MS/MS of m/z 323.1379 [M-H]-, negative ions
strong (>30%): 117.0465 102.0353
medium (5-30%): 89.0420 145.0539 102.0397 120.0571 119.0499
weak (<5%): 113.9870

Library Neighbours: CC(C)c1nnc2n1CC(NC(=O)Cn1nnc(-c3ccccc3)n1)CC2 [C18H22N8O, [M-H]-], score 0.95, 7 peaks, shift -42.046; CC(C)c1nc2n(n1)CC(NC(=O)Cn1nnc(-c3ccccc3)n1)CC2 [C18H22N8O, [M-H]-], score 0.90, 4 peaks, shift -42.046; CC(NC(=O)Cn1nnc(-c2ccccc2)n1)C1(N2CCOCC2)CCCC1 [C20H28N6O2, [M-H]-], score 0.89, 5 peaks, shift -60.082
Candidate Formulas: C9H21ClF4N6 (-0.2 ppm), C15H16N8O (+1.4 ppm), C14H20N4O5 (+5.6 ppm), C10H22FN6O3P (-7.2 ppm); 44 CHNOPSFCl formulas within 10 ppm
Formula: C15H16N8O
Smiles: O=C(Cn1nnc(-c2ccccc2)n1)NC1CCc2ncnn2C1
Instrument: Bruker timsTOF Pro 2
Collision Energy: 60 eV
Ccs: 181.2
